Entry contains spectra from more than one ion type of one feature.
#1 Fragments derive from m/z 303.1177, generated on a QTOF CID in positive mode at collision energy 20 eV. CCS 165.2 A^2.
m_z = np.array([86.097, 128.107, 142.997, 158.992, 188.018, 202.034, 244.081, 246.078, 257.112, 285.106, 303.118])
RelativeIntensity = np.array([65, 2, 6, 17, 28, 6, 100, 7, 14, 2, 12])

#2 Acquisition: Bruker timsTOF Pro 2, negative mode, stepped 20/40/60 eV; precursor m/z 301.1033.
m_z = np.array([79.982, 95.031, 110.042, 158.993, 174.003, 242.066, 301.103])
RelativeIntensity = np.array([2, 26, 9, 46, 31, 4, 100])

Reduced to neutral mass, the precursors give 302.1104 from 303.1177 as [M+H]+; 302.1106 from 301.1033 as [M-H]-.
- What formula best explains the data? C13H19FN2O3S
- Exercise: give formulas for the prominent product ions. from the [M-H]- precursor, 242.066 C11H13FNO2S-, 174.003 C6H5FNO2S-, 158.993 C6H4FO2S-, 95.031 C6H4F-
- Any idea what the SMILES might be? CNC(=O)C(CC(C)C)NS(=O)(=O)c1ccc(F)cc1
